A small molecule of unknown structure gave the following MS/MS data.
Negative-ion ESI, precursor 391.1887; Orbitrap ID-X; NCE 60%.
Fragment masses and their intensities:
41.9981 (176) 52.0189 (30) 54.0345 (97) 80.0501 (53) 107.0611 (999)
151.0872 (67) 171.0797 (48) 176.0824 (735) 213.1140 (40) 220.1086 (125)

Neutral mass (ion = [M-H]-): 391.1887 + 1.0073 = 392.1960 Da.
Filtering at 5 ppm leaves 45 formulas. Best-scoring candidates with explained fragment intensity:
C21H24N6O2 -0.2 ppm, 100%
C13H28N8O4S +1.4 ppm, 100%
C18H25FN6O3 -3.2 ppm, 100%
Tied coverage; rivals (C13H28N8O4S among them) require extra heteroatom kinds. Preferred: C21H24N6O2, -0.2 ppm, RDBE 13.
Assign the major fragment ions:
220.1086 C11H14N3O2-, loss of C10H9N3
213.1140 C12H13N4-, loss of C9H10N2O2
176.0824 C9H10N3O-, loss of C12H13N3O
171.0797 C10H9N3-, loss of C11H14N3O2
151.0872 C8H11N2O-, loss of C13H12N4O
107.0611 C6H7N2-, loss of C15H16N4O2
54.0345 C3H4N-, loss of C18H19N5O2
41.9981 CNO-, loss of C20H23N5O; cyanate
Bond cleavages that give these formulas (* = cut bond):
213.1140 *N1CCn2c(Cc3ccccc3)nnc2C1
151.0872 *c1n[nH]c2c1CC(C)OC2C
Record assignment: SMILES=CC1Cc2c(C(=O)N3CCn4c(Cc5ccccc5)nnc4C3)n[nH]c2C(C)O1; formula=C21H24N6O2
Remember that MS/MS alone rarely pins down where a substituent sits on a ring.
